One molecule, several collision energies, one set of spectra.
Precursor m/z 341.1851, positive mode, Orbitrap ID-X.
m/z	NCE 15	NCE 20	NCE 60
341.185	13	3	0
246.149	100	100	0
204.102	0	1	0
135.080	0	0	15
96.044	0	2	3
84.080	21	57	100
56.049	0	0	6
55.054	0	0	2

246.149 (C15H20NO2+) is most intense at low collision energy but is overtaken by 84.080 (C5H10N+) at high collision energy.
adduct: [M+H]+
formula: C20H24N2O3
smiles: COc1ccc(CC(=O)N2CCCC(Oc3ccncc3)C2)cc1C
